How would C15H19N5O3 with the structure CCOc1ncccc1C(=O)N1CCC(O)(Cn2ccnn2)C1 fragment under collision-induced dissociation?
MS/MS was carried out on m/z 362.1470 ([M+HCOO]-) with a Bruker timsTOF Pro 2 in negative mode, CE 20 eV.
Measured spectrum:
Product m/z	abundance
68.0250	11
133.0368	5
133.0415	15
187.0513	64
204.0899	5
233.0937	100
316.1393	5
362.1488	13
